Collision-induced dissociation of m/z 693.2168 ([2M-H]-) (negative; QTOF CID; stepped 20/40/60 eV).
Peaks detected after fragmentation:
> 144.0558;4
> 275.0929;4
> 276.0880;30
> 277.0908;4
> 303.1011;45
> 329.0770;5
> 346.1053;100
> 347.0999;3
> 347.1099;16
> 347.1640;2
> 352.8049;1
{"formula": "C17H13N7O2", "fragments": "346.1053 C17H12N7O2-, 303.1011 C16H11N6O-, 144.0558 C8H6N3-", "smiles": "NC(=O)c1n[nH]c2ccc(NC(=O)c3ccc(-n4cnnc4)cc3)cc12", "name": "5-[4-(4H-1,2,4-triazol-4-yl)benzamido]-1H-indazole-3-carboxamide"}
